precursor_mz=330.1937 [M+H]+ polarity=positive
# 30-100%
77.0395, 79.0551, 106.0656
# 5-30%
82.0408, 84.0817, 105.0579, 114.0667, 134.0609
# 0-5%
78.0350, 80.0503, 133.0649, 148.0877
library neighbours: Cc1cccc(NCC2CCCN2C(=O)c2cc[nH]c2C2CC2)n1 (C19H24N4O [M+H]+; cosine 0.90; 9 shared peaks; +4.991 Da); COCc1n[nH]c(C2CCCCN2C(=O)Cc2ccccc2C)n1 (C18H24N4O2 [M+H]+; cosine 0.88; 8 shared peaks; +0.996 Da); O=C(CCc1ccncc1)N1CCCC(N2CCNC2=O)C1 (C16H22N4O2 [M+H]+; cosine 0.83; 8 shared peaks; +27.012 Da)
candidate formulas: C17H23N5O2 (+3.8 ppm), C17H31NOS2 (+5.2 ppm), C12H24ClN9 (+6.4 ppm), C14H27N5O2S (-6.4 ppm), C22H23N3 (-8.4 ppm); 25 CHNOPSFCl formulas within 10 ppm
formula: C17H23N5O2
diagnostic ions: 84.0817 = tetrahydropyridinium (piperidine type)
smiles: COCc1n[nH]c(C2CCCCN2C(=O)c2cc[nH]c2C2CC2)n1
instrument: Bruker timsTOF Pro 2
collision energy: 60 eV
ccs: 178.3
